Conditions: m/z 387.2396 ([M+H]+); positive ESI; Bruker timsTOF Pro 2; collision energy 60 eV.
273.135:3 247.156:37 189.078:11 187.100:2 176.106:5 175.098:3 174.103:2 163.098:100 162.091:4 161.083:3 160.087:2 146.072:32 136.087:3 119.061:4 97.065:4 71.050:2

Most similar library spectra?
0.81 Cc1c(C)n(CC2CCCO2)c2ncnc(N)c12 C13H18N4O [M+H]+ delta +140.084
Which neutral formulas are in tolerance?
C21H30N4O3 (+1.4 ppm), C15H32F2N4O5 (-4.5 ppm), C13H35ClN8OS (-5.1 ppm), C21H30F4N2 (-5.7 ppm); 50 CHNOPSFCl formulas within 10 ppm
What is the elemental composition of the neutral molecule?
C21H30N4O3
Assigned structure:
CCOC1CC(CC(=O)Nc2ncnc3c2c(C)c(C)n3CC2CCCO2)C1
